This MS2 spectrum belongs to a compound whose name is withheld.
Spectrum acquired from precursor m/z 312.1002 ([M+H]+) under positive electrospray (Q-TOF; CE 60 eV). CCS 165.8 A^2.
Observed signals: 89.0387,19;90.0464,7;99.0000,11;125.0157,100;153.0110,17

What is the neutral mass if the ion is [M+H]+? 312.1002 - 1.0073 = 311.0929 Da.
Of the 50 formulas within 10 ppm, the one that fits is C15H18ClNO4 (+1.6 ppm, RDBE 7).
How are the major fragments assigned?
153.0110 C8H6ClO+, loss of C7H13NO3
125.0157 C7H6Cl+, loss of C8H13NO4; chlorobenzyl
90.0464 C7H6+, loss of C8H13ClNO4
89.0387 C7H5+, loss of C8H14ClNO4
Likely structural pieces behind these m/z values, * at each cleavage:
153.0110 *C(=O)c1cccc(Cl)c1C
125.0157 *c1cccc(Cl)c1C
90.0464 *c1cccc(*)c1C
89.0387 *c1cccc(*)c1C
So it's COCC1(C(=O)O)CCCN1C(=O)c1cccc(Cl)c1C, which fits C15H18ClNO4.
